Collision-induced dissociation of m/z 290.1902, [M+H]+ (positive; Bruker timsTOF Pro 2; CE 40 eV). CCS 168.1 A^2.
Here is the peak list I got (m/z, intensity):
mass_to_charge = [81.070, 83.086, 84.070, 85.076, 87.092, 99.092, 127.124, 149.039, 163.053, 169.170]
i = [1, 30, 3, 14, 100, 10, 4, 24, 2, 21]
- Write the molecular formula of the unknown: C13H27N3O2S
- Putative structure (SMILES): CCC1CC1CN1CCN(S(=O)(=O)NC(C)C)CC1
